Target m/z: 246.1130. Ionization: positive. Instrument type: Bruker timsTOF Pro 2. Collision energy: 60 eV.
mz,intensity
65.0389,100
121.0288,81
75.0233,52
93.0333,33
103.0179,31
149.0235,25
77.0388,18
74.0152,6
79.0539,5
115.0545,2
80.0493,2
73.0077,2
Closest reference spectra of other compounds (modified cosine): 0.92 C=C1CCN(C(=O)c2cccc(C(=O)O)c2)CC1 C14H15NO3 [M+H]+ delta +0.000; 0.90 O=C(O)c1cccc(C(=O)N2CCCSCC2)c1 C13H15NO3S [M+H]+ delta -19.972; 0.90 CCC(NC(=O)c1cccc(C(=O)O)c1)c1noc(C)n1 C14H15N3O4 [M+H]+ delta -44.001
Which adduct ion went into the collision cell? [M+H]+
What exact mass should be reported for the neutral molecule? 245.1052
Possible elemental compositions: C9H18F3NOS (-1.6 ppm), C14H15NO3 (+2.2 ppm), C11H16FNO4 (-2.5 ppm), C12H17F2NS (+3.0 ppm); 12 CHNOPSFCl formulas within 10 ppm
Write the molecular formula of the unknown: C14H15NO3
Which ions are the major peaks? 121.0288 C7H5O2+, 103.0179 C7H3O+, 93.0333 C6H5O+, 75.0233 C6H3+, 65.0389 C5H5+
Molecular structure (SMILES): C=C1CCN(C(=O)c2ccc(C(=O)O)cc2)CC1
